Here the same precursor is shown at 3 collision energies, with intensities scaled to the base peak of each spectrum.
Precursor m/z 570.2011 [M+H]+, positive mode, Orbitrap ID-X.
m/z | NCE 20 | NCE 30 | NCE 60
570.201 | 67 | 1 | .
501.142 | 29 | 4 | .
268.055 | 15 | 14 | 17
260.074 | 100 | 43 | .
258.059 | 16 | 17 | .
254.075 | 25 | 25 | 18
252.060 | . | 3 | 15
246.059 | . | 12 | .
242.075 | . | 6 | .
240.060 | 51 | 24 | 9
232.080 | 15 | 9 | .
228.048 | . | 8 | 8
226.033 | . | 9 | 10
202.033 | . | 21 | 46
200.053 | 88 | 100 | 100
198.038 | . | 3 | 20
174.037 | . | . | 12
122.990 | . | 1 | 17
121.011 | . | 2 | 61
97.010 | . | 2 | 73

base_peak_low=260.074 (C14H14NO2S+); base_peak_high=200.053 (C12H10NS+)
Question: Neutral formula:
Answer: C31H31N5O2S2
Question: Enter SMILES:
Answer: COCCCc1sc(-c2ccccc2)nc1C(=O)Nc1ccccc1-c1nc2cc(CN3CCCC3)cnc2s1
